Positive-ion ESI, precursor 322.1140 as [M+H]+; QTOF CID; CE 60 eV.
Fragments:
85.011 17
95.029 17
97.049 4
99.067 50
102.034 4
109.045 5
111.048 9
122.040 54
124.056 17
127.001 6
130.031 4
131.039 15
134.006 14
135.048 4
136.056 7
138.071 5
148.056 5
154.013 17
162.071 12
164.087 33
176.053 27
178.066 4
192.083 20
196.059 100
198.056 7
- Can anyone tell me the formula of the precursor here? C14H17FN5OS+
- Precursor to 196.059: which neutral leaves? C4H6N4O
- Elemental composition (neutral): C14H16FN5OS
- Substructure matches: lactam; aniline nitrogen; thioether; benzene ring; aryl fluoride
- Structure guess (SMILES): Cn1c(N)nnc1SC1CCCN(c2ccccc2F)C1=O
- Compound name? 3-[(5-amino-4-methyl-4H-1,2,4-triazol-3-yl)sulfanyl]-1-(2-fluorophenyl)piperidin-2-one
